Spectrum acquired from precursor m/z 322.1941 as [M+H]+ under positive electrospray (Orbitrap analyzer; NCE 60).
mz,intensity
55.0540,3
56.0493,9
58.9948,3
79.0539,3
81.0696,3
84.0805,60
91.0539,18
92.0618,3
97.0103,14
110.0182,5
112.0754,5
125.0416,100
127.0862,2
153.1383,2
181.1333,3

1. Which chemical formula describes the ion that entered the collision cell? C17H28N3OS+
2. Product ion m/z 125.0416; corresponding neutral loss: C10H19N3O
3. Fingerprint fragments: 84.0805 = tetrahydropyridinium (piperidine type)
4. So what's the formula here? C17H27N3OS
5. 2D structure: CCc1ccc(CNC(=O)N2CCCC(N3CCCC3)C2)s1
